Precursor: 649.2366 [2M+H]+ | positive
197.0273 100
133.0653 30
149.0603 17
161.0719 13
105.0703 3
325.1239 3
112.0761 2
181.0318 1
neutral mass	324.1144
formula	C15H20N2O4S
fragments	197.0273 C9H9O3S+; 133.0653 C9H9O+; 105.0703 C8H9+
groups	lactam, sulfonamide, benzene ring
smiles	CC1NC(=O)CCC1NS(=O)(=O)c1ccc2c(c1)CCCO2
instrument	Bruker timsTOF Pro 2
collision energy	60 eV
ccs	247.5
